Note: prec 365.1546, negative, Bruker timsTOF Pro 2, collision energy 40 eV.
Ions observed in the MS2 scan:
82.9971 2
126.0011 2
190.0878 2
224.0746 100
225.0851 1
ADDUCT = [M-H]-
CANDIDATE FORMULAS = C18H26N2O4S (+1.5 ppm), C9H25F2N6O5P (+7.3 ppm), C14H28FN4O2PS (-9.8 ppm); 77 CHNOPSFCl formulas within 10 ppm
FORMULA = C18H26N2O4S
SMILES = CC(NC(=O)c1ccc(C(=O)NC(C)C2CCCO2)s1)C1CCCO1
